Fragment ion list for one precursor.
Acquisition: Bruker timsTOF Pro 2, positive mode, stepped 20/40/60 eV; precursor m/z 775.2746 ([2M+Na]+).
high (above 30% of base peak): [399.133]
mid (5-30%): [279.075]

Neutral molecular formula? C22H20N2O4. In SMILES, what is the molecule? C1Cc2occc2C(NC(=O)c2occc2CN2C(=O)Cc3ccccc32)C1. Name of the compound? 3-[(2-oxo-2,3-dihydro-1H-indol-1-yl)methyl]-N-(4,5,6,7-tetrahydro-1-benzofuran-4-yl)furan-2-carboxamide.
